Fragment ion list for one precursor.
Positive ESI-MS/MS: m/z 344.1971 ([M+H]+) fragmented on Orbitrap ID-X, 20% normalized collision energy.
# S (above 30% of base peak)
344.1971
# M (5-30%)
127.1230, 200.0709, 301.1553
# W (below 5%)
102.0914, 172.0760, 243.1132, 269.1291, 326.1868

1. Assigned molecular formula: C19H25N3O3
2. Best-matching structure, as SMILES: Cc1c(C(=O)N2CCN(CC(C)O)CC2)c2ccccc2n(C)c1=O
